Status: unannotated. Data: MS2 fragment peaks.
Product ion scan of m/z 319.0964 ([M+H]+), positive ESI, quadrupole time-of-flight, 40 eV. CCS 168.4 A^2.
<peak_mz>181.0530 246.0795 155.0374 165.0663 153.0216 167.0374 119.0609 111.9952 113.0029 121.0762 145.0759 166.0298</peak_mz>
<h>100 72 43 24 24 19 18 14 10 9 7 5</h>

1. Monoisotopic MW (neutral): 318.0884
2. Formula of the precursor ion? C15H16ClN4O2+
3. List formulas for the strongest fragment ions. 181.0530 C9H10ClN2+, 167.0374 C8H8ClN2+, 165.0663 C8H9N2O2+, 155.0374 C7H8ClN2+, 153.0216 C7H6ClN2+
4. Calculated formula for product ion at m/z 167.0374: C8H8ClN2+
5. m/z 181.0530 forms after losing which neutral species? C6H6N2O2
6. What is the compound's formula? C15H15ClN4O2
7. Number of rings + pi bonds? 10
8. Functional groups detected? carboxylic acid; aniline nitrogen; pyridine; piperazine; aryl chloride
9. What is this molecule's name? 6-[4-(5-chloropyridin-2-yl)piperazin-1-yl]pyridine-2-carboxylic acid
10. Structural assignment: O=C(O)c1cccc(N2CCN(c3ccc(Cl)cn3)CC2)n1
